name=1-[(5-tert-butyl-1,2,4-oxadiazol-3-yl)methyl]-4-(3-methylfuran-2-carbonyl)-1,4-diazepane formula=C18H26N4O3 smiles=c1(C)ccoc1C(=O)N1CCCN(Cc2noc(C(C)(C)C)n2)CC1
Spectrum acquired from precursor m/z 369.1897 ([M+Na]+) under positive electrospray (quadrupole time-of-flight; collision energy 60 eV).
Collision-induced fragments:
productMz = { 79.0546,82.0286,109.0286,112.0993,178.0767,178.0868,245.1687 };
height = { 0.03,0.10,1.00,0.18,0.17,0.63,0.02 };
